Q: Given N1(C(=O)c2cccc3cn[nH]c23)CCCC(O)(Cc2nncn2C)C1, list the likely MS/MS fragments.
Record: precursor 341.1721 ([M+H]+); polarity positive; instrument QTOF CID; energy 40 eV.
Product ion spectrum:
84.056;3(C3H6N3+) 90.034;3 96.081;7(C6H10N+) 98.072;5(C4H8N3+) 117.045;10(C7H5N2+) 145.040;100(C8H5N2O+) 150.104;2(C8H12N3+) 162.104;2(C9H12N3+) 179.130;10(C9H15N4+) 185.130;2 197.140;4(C9H17N4O+)
